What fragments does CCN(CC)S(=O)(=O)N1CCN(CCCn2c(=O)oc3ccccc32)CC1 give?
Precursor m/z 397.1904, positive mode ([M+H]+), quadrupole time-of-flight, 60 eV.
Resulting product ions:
mz,intensity
176.0714,33
148.0400,100
125.1079,34
117.0576,6
104.0499,11
99.0921,10
97.0761,4
96.0806,2
84.0808,4
84.0681,4
83.0603,3
82.0651,8
77.0387,39
70.0652,2
